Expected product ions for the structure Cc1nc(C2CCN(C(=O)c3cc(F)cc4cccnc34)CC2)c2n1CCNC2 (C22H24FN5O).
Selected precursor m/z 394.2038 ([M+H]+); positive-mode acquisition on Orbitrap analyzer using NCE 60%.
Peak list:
big peaks, above 30% of base peak: 192.0455 / 174.0350 | mid-size peaks, 5-30%: 164.0506 / 161.1073 / 146.0401 / 135.0917 | small peaks, below 5%: 204.1498 / 164.1183 / 149.1073 / 120.0808
